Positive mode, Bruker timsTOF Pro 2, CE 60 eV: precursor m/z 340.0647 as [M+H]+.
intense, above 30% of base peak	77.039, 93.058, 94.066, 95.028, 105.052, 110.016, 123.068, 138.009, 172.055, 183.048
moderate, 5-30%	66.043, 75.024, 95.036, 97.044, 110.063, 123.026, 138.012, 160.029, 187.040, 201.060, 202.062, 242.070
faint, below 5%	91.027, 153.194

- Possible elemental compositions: C12H19Cl2N3O2S (-0.2 ppm), C15H14FNO5S (-0.7 ppm), C12H15F2NO6S (-4.1 ppm), C13H13F4NO3S (+6.5 ppm), C14H15FN3O2PS (-9.6 ppm); 99 CHNOPSFCl formulas within 10 ppm
- Which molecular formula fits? C15H14FNO5S
- formula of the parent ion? C15H15FNO5S+
- Structural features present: ester; methoxy; aniline nitrogen; sulfonamide; benzene ring; aryl fluoride
- What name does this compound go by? methyl 4-fluoro-2-[(3-methoxyphenyl)sulfamoyl]benzoate
- Structure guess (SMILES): COC(=O)c1ccc(F)cc1S(=O)(=O)Nc1cccc(OC)c1
